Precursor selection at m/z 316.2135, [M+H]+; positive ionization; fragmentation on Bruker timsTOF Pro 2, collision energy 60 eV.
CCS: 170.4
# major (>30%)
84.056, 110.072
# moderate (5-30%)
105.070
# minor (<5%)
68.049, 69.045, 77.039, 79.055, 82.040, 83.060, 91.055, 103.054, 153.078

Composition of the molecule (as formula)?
C17H25N5O
SMILES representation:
O=C(NCC(C)(C)c1ccccc1C)NC(C)c1nncn1C
